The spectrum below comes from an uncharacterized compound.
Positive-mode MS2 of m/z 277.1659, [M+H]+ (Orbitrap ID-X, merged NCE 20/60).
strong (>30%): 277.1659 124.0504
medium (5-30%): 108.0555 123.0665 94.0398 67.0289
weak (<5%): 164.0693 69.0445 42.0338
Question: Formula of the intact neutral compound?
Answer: C14H20N4O2
Question: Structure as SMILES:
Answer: CCC1CC(Cc2nc(-c3cncn3C)no2)CCO1
